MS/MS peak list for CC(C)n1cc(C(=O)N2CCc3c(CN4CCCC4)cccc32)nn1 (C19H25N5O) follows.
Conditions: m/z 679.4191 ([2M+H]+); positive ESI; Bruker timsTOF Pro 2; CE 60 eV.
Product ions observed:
Short [0-5%]: [130.0666 [C9H8N+]; 138.0667 [C6H8N3O+]; 144.0816 [C10H10N+]; 156.0814 [C11H10N+]; 172.0766 [C11H10NO+]; 198.0784; 198.1164 [C13H14N2+]; 199.0874 [C12H11N2O+]; 241.1338]
Medium [5-30%]: [171.0929 [C11H11N2+]; 196.1124; 213.1395 [C14H17N2+]; 227.0931 [C12H11N4O+]; 340.2138 [C19H26N5O+]]
Tall [30-100%]: [269.1399 [C15H17N4O+]]
